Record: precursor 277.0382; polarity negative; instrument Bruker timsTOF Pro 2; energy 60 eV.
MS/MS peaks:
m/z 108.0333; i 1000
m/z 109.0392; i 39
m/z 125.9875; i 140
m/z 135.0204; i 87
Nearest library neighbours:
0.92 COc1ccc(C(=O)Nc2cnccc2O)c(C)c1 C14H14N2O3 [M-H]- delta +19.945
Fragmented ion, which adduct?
[M-H]-
Monoisotopic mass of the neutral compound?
278.0458
Which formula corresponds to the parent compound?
C13H11ClN2O3
Lost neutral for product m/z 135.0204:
C7H7ClO
Resolved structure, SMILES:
COc1ncccc1NC(=O)c1ccc(O)c(Cl)c1
Proposed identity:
3-chloro-4-hydroxy-N-(2-methoxypyridin-3-yl)benzamide
